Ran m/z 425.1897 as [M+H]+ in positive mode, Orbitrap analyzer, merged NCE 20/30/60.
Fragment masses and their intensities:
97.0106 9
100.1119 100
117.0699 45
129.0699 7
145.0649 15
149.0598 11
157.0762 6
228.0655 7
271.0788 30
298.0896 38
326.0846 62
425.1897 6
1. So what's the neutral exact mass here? 424.1821
2. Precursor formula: C24H29N2O3S+
3. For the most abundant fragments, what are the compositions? 326.0846 C18H16NO3S+, 298.0896 C17H16NO2S+, 145.0649 C10H9O+, 117.0699 C9H9+, 100.1119 C6H14N+
4. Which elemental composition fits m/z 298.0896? C17H16NO2S+
5. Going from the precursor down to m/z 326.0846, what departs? C6H13N
6. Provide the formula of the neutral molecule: C24H28N2O3S
7. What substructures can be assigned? amide, tertiary amine, benzene ring, thiophene
8. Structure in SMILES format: Cc1cc(C)c2c(=O)cc(C(=O)NCC(c3cccs3)N3CCCCCC3)oc2c1
